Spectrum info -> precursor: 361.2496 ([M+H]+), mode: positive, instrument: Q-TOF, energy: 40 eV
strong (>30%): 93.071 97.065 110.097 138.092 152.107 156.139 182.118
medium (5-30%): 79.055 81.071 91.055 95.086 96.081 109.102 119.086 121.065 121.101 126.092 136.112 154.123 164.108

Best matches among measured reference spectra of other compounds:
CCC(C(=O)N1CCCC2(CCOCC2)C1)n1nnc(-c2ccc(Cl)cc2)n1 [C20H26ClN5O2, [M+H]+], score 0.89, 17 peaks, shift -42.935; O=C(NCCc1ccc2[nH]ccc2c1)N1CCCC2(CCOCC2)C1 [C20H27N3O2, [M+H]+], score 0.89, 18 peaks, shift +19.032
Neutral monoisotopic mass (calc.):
360.2413
From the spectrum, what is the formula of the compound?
C21H32N2O3
PRECURSOR_FORMULA:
C21H33N2O3+
Does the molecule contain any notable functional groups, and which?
urea, benzene ring, piperidine
Compound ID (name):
N-[2-(3-propoxyphenyl)ethyl]-9-oxa-2-azaspiro[5.5]undecane-2-carboxamide
Structure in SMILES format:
CCCOc1cccc(CCNC(=O)N2CCCC3(CCOCC3)C2)c1
